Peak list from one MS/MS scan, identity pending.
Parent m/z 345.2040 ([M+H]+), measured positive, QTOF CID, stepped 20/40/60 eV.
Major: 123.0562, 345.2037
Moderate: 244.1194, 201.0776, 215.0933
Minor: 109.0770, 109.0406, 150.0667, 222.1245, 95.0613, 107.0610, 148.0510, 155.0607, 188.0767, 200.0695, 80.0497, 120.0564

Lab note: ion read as [M+H]+, so M = 345.2040 - 1.0073 = 344.1967 Da.
Formula: C17H24N6O2, +1.9 ppm, RDBE 9 (one of 39 candidates at 10 ppm).
Fragment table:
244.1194 C12H14N5O+, loss of C5H11NO
215.0933 C11H11N4O+, loss of C6H14N2O
201.0776 C10H9N4O+, loss of C7H16N2O
123.0562 C6H7N2O+, loss of C11H18N4O
Substructure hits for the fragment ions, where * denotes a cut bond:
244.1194 *Cc1cn(C)nc1C(=O)N1CCc2[nH]ncc2C1
123.0562 *Cc1cn(C)nc1C(*)=O
Output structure COC1CCN(Cc2cn(C)nc2C(=O)N2CCc3[nH]ncc3C2)C1, formula C17H24N6O2.
Isomeric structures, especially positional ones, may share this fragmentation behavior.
